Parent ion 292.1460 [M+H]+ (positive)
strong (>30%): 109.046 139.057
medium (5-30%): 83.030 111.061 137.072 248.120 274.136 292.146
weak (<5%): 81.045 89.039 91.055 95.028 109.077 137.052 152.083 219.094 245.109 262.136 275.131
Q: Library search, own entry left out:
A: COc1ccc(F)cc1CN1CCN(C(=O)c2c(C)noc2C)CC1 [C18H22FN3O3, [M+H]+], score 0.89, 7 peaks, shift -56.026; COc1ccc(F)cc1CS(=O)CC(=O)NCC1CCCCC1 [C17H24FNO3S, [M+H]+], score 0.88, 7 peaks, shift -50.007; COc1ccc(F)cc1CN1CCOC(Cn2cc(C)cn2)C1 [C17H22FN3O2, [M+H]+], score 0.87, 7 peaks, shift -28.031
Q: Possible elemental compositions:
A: C16H22NO2P (-0.3 ppm), C15H18FN3O2 (+1.4 ppm), C12H19F2N3O3 (-2.5 ppm), C13H23FNO3P (-4.2 ppm), C14H23ClFNO2 (-4.8 ppm); 18 CHNOPSFCl formulas within 10 ppm
Q: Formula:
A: C15H18FN3O2
Q: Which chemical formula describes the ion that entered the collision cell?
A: C15H19FN3O2+
Q: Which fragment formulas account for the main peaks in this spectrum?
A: 274.136 C15H17FN3O+; 248.120 C13H15FN3O+; 139.057 C8H8FO+; 111.061 C7H8F+; 109.046 C7H6F+; 83.030 C5H4F+
Q: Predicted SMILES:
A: c1c(F)ccc(OC)c1CNC1CCOC1c1ccn[nH]1
Q: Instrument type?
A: Bruker timsTOF Pro 2
Q: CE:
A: stepped 20/40/60 eV
Q: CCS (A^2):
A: 165.3
